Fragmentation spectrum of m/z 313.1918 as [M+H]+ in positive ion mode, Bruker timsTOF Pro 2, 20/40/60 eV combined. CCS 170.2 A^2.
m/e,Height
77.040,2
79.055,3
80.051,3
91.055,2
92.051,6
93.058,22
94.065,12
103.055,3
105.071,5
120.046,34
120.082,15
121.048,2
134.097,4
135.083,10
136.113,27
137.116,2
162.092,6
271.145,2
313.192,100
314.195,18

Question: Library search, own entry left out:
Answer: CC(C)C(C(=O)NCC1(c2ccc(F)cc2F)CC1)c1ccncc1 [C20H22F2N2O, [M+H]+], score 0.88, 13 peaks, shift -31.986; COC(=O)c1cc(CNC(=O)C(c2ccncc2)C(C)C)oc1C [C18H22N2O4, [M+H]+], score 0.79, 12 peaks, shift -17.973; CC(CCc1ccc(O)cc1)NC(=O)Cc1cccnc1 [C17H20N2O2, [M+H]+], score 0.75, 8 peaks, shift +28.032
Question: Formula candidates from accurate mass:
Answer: C19H24N2O2 (+2.4 ppm), C12H21FN8O (+7.3 ppm), C13H29ClN2O4 (+9.4 ppm); 26 CHNOPSFCl formulas within 10 ppm
Question: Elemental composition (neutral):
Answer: C19H24N2O2
Question: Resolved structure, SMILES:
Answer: O(C)c1ccc(CCNC(=O)C(c2ccncc2)C(C)C)cc1
Question: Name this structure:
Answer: N-[2-(4-methoxyphenyl)ethyl]-3-methyl-2-(pyridin-4-yl)butanamide
